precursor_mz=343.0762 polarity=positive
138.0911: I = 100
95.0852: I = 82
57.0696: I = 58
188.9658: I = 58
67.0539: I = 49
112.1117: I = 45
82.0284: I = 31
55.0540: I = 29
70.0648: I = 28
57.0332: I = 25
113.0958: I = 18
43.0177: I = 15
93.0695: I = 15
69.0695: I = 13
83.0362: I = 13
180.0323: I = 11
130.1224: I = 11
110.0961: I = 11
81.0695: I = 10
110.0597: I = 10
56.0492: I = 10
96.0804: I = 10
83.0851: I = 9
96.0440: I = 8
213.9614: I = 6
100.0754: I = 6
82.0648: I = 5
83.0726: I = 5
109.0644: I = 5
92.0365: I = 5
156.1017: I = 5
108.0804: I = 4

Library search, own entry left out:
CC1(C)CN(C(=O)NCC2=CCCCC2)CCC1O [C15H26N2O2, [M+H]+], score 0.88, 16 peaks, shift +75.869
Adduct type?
[M+H]+
Mass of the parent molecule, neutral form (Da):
342.0691
From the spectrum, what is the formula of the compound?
C13H19BrN4O2
Which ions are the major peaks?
138.0911 C8H12NO+, 112.1117 C7H14N+, 95.0852 C7H11+, 82.0284 C4H4NO+, 70.0648 C4H8N+, 67.0539 C5H7+, 57.0696 C4H9+, 55.0540 C4H7+
Write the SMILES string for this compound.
CC1(C)CN(C(=O)NCc2ncc(Br)cn2)CCC1O
Instrument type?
Orbitrap ID-X
CE:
60% (normalized)
